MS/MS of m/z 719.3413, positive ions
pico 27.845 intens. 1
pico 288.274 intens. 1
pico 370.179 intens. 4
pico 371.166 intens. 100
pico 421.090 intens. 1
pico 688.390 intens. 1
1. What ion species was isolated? [2M+Na]+
2. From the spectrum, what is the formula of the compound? C18H22F2N4O
3. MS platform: Bruker timsTOF Pro 2
4. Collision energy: 40 eV
5. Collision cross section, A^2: 279.8
